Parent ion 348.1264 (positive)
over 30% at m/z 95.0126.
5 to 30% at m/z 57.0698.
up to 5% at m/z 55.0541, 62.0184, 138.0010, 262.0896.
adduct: [M+H]+
candidate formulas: C18H21NO4S (0.0 ppm), C11H16ClF2N9 (+1.7 ppm), C19H14FN5O (+2.6 ppm); 37 CHNOPSFCl formulas within 5 ppm
formula: C18H21NO4S
precursor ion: C18H22NO4S+
diagnostic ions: 57.0698 = butyl cation
smiles: CC(C)(C)C1CCc2c(sc(NC(=O)c3ccco3)c2C(=O)O)C1
name: CaCCinh-A01
instrument: Orbitrap ID-X
collision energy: NCE 60
